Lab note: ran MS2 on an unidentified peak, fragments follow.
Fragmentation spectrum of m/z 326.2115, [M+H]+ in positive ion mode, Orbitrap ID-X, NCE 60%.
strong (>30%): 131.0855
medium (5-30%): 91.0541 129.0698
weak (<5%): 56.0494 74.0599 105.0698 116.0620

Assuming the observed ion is [M+H]+, M is 326.2115 - 1.0073 = 325.2042 Da.
Of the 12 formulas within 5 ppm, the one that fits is C21H27NO2 (+0.1 ppm, RDBE 9).
Fragment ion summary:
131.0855 C10H11+, loss of C11H17NO2
129.0698 C10H9+, loss of C11H19NO2
105.0698 C8H9+, loss of C13H19NO2
91.0541 C7H7+, loss of C14H21NO2; benzyl/tropylium
56.0494 C3H6N+, loss of C18H22O2
Fragment-to-structure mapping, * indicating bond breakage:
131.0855 *C1CCCc2ccccc21
129.0698 *C1CCCc2ccccc21
105.0698 *c1ccccc1CC
Candidate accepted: c1cccc(OCC(O)CNC2CCCc3ccccc32)c1CC, C21H27NO2.
